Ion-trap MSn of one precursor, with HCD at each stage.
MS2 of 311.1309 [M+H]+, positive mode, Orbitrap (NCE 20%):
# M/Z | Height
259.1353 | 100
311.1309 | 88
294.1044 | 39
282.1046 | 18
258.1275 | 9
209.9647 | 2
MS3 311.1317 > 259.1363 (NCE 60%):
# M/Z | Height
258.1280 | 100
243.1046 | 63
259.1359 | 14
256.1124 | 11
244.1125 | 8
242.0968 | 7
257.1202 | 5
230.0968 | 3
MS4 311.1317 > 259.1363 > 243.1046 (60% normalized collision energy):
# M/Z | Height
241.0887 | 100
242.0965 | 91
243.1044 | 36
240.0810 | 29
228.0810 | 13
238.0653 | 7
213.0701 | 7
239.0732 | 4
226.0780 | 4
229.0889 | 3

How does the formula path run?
C19H20ClN2+ -(ClH3N)-> C19H17N+ -(CH4)-> C18H13N+
Question: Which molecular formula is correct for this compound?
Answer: C19H19ClN2
Question: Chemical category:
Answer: Organoheterocyclic compounds > Benzocycloheptapyridines
Question: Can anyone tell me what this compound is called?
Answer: Desloratadine
Question: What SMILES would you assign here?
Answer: Clc1ccc2c(c1)CCc1cccnc1C2=C1CCNCC1
